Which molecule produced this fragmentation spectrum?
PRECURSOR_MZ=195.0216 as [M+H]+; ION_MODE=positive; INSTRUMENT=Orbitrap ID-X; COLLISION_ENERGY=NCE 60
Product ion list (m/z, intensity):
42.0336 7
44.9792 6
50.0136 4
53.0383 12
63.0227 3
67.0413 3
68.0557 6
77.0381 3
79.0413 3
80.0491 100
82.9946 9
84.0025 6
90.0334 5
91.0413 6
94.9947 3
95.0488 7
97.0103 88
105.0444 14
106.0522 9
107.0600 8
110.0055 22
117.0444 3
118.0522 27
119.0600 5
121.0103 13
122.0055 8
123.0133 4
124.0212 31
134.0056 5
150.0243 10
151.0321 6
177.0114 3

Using [M+H]+, the arithmetic 195.0216 - 1.0073 gives 194.0143 Da for M.
Candidate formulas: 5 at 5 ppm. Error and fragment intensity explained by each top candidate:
C6H8FO4P -0.5 ppm, 6%
C5H4F2N2O4 +2.1 ppm, 6%
C8H6N2O2S -3.5 ppm, 98%
C10H7ClO2 +4.5 ppm, 6%
The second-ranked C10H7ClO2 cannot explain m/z 150.0243, whereas C8H6N2O2S assigns it as C7H6N2S+.
C8H6N2O2S (-3.5 ppm, RDBE 7) gives the best fit to the product ions.
Top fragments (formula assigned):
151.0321 C7H7N2S+, loss of carbon dioxide (CO2)
150.0243 C7H6N2S+, loss of CHO2
134.0056 C7H4NS+, loss of CH3NO2
84.0025 C4H4S+, loss of C4H3N2O2
82.9946 C4H3S+, loss of C4H4N2O2
Taken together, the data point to O=C(O)c1ccc(-c2ccn[nH]2)s1 (C8H6N2O2S).
